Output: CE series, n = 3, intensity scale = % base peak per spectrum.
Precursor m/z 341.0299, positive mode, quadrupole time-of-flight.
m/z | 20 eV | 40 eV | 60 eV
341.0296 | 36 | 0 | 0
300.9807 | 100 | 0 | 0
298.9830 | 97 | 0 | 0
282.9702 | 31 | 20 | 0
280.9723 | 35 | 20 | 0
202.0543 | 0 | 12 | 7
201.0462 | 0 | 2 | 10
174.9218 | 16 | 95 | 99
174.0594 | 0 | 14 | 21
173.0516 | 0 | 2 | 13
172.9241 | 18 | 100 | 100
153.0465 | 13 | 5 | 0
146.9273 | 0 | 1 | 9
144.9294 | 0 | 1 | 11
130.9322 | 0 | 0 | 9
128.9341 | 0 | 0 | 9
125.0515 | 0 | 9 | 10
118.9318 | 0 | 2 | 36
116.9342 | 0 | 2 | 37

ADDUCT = [M+H]+
FRAGMENTS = 298.9830 C11H9BrFN2O2+, 280.9723 C11H7BrFN2O+, 202.0543 C11H7FN2O+, 174.0594 C10H7FN2+, 173.0516 C10H6FN2+, 172.9241 C5H2BrO2+, 153.0465 C7H6FN2O+, 125.0515 C6H6FN2+
FORMULA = C14H14BrFN2O2
SMILES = CC(C)Nc1cc(F)ccc1NC(=O)c1occc1Br
